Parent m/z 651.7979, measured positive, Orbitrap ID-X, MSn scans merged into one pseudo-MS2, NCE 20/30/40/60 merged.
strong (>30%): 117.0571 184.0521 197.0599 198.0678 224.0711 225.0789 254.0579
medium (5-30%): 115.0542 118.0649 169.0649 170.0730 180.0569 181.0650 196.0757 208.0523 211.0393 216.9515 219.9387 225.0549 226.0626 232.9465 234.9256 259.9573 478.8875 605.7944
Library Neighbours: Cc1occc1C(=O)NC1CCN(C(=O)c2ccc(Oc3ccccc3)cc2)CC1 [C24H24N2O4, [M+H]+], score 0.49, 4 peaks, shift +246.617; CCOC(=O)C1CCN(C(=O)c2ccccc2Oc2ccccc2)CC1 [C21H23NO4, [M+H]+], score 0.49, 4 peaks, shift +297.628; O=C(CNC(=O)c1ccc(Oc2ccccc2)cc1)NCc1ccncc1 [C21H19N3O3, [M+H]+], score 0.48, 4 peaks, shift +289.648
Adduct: [M+H]+
Formula: C15H12I3NO4
Fragments: 605.7944 C14H11I3NO2+, 478.8875 C14H11I2NO2+, 259.9573 C8H7INO+, 234.9256 C6H4IO2+, 219.9387 C6H5IO+
Smiles: NC(Cc1cc(I)c(Oc2ccc(O)c(I)c2)c(I)c1)C(=O)O
Name: liothyronine
